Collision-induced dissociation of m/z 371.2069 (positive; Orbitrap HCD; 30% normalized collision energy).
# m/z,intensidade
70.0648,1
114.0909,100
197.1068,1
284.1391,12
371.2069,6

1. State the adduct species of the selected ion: [M+H]+
2. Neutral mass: 370.2005
3. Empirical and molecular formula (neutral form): C20H26N4O3
4. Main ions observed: 284.1391 C16H18N3O2+, 114.0909 C6H12NO+
5. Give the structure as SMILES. Cn1cc(C2CN(C(=O)OCCN3CCOCC3)Cc3ccccc32)cn1
